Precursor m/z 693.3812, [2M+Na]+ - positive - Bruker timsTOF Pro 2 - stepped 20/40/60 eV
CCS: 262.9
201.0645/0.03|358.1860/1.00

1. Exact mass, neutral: 335.1957
2. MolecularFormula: C16H25N5O3
3. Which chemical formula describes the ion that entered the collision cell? C32H50N10NaO6+
4. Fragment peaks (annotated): 358.1860 C16H25N5NaO3+
5. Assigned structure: Cc1cc(Cn2nnc(C(=O)N(C)C(CO)CC(C)C)c2C)on1
